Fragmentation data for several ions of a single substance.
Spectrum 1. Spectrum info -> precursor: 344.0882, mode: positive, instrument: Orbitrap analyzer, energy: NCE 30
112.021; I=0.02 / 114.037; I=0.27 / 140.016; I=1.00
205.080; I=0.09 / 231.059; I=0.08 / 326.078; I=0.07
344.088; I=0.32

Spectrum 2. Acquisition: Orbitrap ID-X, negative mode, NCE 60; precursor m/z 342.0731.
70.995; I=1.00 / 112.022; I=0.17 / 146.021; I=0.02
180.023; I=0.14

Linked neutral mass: 343.0809 from 344.0882 as [M+H]+; 343.0804 from 342.0731 as [M-H]-
Question: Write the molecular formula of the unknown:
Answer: C17H17N3OS2
Question: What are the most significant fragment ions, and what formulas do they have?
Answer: from the [M-H]- precursor, 112.022 C5H6NS-
Question: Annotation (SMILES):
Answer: Cc1ccc(-c2nc(NC(=O)c3sc(C)nc3C)sc2C)cc1
